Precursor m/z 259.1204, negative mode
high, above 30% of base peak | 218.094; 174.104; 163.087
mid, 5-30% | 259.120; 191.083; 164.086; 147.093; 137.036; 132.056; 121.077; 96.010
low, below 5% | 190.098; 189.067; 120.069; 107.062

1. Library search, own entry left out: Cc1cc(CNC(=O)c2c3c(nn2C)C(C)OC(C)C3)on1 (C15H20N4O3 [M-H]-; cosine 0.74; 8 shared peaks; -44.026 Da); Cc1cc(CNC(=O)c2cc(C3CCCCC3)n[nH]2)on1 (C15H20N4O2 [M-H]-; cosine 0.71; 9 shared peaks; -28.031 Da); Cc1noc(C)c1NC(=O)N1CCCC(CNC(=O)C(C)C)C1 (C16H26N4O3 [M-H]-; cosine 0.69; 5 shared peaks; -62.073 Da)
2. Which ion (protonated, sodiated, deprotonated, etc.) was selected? [M-H]-
3. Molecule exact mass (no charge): 260.1273
4. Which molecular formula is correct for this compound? C13H16N4O2
5. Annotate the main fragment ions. 218.094 C11H12N3O2-; 163.087 C9H11N2O-; 121.077 C7H9N2-
6. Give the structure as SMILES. Cc1cc(CNC(=O)c2cc(C3CC3)n(C)n2)on1
7. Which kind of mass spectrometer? Bruker timsTOF Pro 2
8. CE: 20/40/60 eV combined
9. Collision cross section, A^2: 168.0
